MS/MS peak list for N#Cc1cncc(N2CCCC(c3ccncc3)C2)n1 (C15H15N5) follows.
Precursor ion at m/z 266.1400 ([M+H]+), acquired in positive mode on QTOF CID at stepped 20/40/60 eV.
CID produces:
266.141 100 C15H16N5+
120.081 57 C8H10N+
147.067 18 C7H7N4+
132.081 17 C9H10N+
118.065 10 C8H8N+
130.066 9 C9H8N+
117.058 8 C8H7N+
146.097 6 C10H12N+
106.041 5 C5H4N3+
104.050 4 C7H6N+
77.014 4 C4HN2+
106.066 4 C7H8N+
